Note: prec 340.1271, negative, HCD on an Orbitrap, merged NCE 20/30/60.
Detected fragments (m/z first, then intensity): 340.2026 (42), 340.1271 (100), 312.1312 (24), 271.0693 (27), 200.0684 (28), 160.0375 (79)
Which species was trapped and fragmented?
[M-H]-
Molecule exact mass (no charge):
341.1351
Which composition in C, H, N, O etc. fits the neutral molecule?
C16H18F3N3O2
Best-matching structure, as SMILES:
O=C1CCC(C(=O)N2CCN(c3ccc(C(F)(F)F)cc3)CC2)N1
